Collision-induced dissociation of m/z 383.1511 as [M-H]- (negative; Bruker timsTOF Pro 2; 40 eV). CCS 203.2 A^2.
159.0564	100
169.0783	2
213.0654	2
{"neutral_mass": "384.1586", "formula": "C23H20N4O2", "smiles": "Cc1cccc2c(=O)n(CCC(=O)Nc3ccc(-c4ccccc4)cn3)cnc12"}
